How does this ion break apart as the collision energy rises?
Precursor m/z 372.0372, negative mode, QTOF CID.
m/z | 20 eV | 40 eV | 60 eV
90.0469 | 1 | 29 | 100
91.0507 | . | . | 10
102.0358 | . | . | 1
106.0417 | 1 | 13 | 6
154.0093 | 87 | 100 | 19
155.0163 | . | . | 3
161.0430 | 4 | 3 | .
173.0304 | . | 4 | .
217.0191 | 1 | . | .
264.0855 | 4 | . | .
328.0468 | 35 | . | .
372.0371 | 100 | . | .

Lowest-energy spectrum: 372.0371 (C18H14NO4S2-) on top. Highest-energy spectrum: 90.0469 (C7H6-) on top.
Ion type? [M-H]-
Peak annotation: 328.0468 C17H14NO2S2-; 154.0093 C7H6O2S-; 106.0417 C7H6O-; 90.0469 C7H6-
Assigned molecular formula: C18H15NO4S2
Report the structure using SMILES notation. Cc1ccc(S(=O)(=O)Cc2csc(-c3cccc(C(=O)O)c3)n2)cc1
